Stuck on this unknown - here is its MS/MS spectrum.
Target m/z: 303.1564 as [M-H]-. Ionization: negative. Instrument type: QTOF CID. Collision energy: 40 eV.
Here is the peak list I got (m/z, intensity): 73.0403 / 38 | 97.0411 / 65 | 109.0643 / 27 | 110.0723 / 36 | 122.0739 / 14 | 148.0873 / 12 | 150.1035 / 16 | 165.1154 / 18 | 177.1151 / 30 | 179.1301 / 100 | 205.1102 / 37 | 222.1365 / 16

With [M-H]- as the ion type, we get M = 303.1564 + 1.0073 = 304.1637.
With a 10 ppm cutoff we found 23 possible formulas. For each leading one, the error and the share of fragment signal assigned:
C13H24N2O6 +0.8 ppm, 100%
C9H21ClN10 -0.8 ppm, 100%
C14H20N6O2 -3.6 ppm, 100%
Equal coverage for C14H20N6O2 and C13H24N2O6 in the MS/MS; the formula we report is C14H20N6O2 (-3.6 ppm, RDBE 8).
Diagnostic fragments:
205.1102 C10H13N4O-, loss of C4H6N2O
179.1301 C9H15N4-, loss of C5H4N2O2
110.0723 C5H8N3-, loss of C9H11N3O2
97.0411 C4H5N2O-, loss of C10H14N4O
73.0403 C2H5N2O-, loss of C12H14N4O
Assigned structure CCc1nc2n(n1)CC(NCC(=O)Nc1cc(C)no1)CC2; molecular formula C14H20N6O2.
